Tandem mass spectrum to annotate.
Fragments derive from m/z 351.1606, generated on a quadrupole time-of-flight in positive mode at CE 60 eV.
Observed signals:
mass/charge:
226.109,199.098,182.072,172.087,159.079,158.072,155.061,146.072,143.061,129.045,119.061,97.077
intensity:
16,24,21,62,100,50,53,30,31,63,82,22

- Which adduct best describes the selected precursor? [M+H]+
- Formula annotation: C15H22N6O2S
- Can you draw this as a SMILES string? C1CN(S(=O)(=O)N(C)C)CCN1Cc1nc(N)c2ccccc2n1
